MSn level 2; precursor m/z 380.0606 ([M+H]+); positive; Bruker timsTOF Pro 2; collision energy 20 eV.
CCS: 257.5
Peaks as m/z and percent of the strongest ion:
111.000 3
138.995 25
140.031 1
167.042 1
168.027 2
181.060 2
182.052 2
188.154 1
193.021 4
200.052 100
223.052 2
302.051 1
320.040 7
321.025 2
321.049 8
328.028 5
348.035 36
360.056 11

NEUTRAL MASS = 379.0535
PRECURSOR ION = C17H13ClF2N3O3+
FRAGMENTS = 360.056 C17H12ClFN3O3+, 348.035 C16H9ClF2N3O2+, 328.028 C16H8ClFN3O2+, 320.040 C15H9ClF2N3O+, 200.052 C9H8F2NO2+
FORMULA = C17H12ClF2N3O3
RDBE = 12
GROUPS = ester, methoxy, aniline nitrogen, benzene ring, aryl fluoride, aryl chloride
SMILES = COC(=O)c1cc(NCc2noc(-c3cccc(Cl)c3)n2)c(F)cc1F
NAME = methyl 5-({[5-(3-chlorophenyl)-1,2,4-oxadiazol-3-yl]methyl}amino)-2,4-difluorobenzoate
